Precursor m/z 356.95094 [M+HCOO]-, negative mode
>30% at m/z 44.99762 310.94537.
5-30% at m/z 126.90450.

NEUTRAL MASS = 311.9526
FORMULA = C8H10ClIN2O
FRAGMENTS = 310.94537 C8H9ClIN2O-; 126.90450 I-
SMILES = CC(CO)Nc1cc(I)c(Cl)cn1
INSTRUMENT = Orbitrap ID-X
COLLISION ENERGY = NCE 20
